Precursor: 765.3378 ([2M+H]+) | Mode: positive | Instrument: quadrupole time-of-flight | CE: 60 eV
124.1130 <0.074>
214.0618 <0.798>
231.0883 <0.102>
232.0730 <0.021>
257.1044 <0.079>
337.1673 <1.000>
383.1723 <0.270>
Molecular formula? C20H22N4O4. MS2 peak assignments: 337.1673 C19H21N4O2+; 231.0883 C11H11N4O2+; 214.0618 C11H8N3O2+. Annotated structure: c1ccccc1-n1nc(C(=O)N2C(C(=O)O)CC3CCCCC32)cc1C(N)=O. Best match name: 1-(5-carbamoyl-1-phenyl-1H-pyrazole-3-carbonyl)-octahydro-1H-indole-2-carboxylic acid.
